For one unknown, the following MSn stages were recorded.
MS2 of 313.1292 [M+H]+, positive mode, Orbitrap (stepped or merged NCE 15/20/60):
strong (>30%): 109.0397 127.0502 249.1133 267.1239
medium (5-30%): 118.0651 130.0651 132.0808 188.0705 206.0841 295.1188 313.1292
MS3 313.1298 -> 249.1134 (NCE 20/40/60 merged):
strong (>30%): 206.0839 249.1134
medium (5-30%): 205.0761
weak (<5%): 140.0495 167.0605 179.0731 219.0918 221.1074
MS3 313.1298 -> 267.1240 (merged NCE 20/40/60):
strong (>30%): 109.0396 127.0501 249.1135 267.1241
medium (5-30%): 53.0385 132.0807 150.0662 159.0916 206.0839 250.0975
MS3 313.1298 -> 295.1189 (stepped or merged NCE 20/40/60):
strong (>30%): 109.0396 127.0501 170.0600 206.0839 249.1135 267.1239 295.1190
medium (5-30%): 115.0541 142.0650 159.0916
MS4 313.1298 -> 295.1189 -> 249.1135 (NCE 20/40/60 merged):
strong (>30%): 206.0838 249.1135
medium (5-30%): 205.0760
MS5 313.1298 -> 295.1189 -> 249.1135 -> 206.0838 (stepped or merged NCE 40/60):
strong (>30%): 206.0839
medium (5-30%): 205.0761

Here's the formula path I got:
C16H17N4O3+ -(CH4O3)-> C15H13N4+
C16H17N4O3+ -(CH2O2)-> C15H15N4O+
C16H17N4O3+ -(H2O)-> C16H15N4O2+ -(CH2O2)-> C15H13N4+ -(CH3N2)-> C14H10N2+
What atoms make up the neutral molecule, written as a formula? C16H16N4O3
What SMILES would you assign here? Cc1cc(C(=O)NC(Cc2c[nH]c3ccccc23)C(=O)O)n[nH]1
